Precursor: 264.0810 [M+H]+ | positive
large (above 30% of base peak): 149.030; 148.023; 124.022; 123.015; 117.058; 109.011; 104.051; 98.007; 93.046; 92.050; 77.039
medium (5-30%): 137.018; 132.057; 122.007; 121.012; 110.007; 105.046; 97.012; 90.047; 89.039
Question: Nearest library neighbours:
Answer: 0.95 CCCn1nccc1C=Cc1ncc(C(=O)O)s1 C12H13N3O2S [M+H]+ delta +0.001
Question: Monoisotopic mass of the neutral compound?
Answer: 263.0728
Question: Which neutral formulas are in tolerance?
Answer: C7H16F2NO5P (+1.2 ppm), C12H13N3O2S (+3.3 ppm), C9H12ClF2N5 (-4.6 ppm), C7H13F4N3OS (+8.3 ppm); 31 CHNOPSFCl formulas within 10 ppm
Question: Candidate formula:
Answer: C12H13N3O2S
Question: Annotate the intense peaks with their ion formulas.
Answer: 117.058 C8H7N+, 110.007 C5H4NS+, 104.051 C7H6N+, 93.046 C5H5N2+, 92.050 C6H6N+
Question: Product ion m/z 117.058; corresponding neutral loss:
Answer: C4H7N2O2S
Question: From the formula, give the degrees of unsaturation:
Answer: 8
Question: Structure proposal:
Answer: CC(C)n1nccc1C=Cc1ncc(C(=O)O)s1
Question: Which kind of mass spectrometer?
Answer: Bruker timsTOF Pro 2
Question: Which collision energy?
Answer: 60 eV
Question: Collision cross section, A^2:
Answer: 165.3
